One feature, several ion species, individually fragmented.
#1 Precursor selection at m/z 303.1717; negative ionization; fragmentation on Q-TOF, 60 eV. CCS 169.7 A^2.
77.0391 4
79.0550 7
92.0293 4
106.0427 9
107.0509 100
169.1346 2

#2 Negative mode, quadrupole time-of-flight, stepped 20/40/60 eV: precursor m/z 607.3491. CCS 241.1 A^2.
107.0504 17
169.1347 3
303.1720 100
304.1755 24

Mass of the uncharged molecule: 304.1790 from 303.1717 as [M-H]-; 304.1782 from 607.3491 as [2M-H]-.
Question: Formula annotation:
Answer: C17H24N2O3
Question: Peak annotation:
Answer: from the [2M-H]- precursor, 303.1720 C17H23N2O3-, 169.1347 C9H17N2O-, 107.0504 C7H7O-
Question: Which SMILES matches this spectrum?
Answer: O=C(Cc1cccc(O)c1)NCCNC(=O)CC1CCCC1
